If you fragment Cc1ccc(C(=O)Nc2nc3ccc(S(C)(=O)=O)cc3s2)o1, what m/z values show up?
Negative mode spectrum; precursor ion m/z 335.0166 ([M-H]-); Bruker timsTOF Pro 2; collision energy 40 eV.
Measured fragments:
335.017|5 [C14H11N2O4S2-], 256.031|100 [C13H8N2O2S-], 226.995|5 [C8H7N2O2S2-], 225.988|7 [C8H6N2O2S2-], 149.035|2, 148.010|10 [C7H4N2S-]
